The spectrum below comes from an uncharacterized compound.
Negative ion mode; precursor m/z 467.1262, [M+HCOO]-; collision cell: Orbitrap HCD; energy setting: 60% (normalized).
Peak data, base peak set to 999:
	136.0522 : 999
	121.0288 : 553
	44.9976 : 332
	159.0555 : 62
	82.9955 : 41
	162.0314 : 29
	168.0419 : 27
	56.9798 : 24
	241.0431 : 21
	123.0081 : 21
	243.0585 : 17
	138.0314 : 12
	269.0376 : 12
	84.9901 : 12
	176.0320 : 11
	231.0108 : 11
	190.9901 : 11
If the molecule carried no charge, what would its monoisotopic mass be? 422.1300. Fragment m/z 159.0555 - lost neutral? C15H16O5S. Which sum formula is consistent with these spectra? C23H22N2O4S. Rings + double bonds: 14. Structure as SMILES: COc1ccc(CC(=O)Nc2ccc3c(c2)N(C(=O)c2cccs2)CC3)cc1OC.
